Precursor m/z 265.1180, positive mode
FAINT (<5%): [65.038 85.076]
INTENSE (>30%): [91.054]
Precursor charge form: [M+H]+
Provide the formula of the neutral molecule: C13H16N2O4
Top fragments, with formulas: 91.054 C7H7+, 65.038 C5H5+
Please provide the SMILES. O=C(O)C1CCCN(C(=O)OCc2ccccc2)N1
Instrument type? Orbitrap ID-X
Energy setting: NCE 60%
